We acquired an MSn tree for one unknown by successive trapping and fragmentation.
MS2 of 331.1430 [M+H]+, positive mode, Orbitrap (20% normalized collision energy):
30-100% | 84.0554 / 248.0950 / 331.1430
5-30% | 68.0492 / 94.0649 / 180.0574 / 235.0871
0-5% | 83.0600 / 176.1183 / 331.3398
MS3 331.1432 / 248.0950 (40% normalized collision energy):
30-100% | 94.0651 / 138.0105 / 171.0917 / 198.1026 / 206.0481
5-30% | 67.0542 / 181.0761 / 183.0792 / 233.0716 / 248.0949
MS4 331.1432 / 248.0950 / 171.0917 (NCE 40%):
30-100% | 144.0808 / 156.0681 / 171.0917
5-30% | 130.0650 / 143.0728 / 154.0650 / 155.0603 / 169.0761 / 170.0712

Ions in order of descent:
C16H20ClN6+, minus C3H5N3 gives C13H15ClN3+, minus C2H4ClN gives C11H11N2+
Formula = C16H19ClN6
Smiles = c1(-n2ncc(NCc3cnnn3C)c2C(C)C)ccccc1Cl
